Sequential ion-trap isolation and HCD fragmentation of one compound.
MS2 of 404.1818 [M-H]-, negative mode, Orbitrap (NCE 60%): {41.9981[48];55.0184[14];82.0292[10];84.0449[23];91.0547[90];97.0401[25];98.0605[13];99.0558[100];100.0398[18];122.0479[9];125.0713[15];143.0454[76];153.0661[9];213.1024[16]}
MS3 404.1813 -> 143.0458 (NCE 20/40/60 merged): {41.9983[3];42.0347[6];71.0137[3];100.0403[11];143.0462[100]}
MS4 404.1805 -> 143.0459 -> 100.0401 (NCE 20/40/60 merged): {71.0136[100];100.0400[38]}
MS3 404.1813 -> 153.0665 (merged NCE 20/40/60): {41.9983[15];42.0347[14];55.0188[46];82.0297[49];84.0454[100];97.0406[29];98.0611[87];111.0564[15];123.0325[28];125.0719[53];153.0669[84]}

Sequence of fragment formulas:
C20H26N3O6- -(C15H19NO3)-> C5H7N2O3- -(CHNO)-> C4H6NO2-
C20H26N3O6- -(C13H17NO4)-> C7H9N2O2-
Formula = C20H27N3O6
Class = Amino acids, peptides, and analogues
Smiles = CCOC(=O)C(CCc1ccccc1)NC(C)C(=O)N1C(=O)N(C)CC1C(=O)O
Name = imidapril
